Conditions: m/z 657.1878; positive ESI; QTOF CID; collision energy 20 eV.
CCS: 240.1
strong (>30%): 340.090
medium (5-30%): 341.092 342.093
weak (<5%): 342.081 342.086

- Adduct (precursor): [2M+Na]+
- Predicted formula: C16H16FN3OS
- Looking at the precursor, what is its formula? C32H32F2N6NaO2S2+
